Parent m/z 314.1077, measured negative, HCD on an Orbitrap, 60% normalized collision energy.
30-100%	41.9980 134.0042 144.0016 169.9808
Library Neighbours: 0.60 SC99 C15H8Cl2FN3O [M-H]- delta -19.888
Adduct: [M-H]-
Neutral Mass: 315.1150
Candidate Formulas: C14H19ClFN3O2 (0.0 ppm), C12H23F2NO2S2 (+3.6 ppm), C16H18N3O2P (+4.2 ppm), C12H18FN5O2S (-4.9 ppm); 20 CHNOPSFCl formulas within 5 ppm
Formula: C14H19ClFN3O2
Fragments: 144.0016 C6H4ClFN-, 134.0042 C7HFNO-, 41.9980 CNO-
Smiles: C(C(C)O)N1CCN(C(=O)Nc2cc(F)cc(Cl)c2)CC1
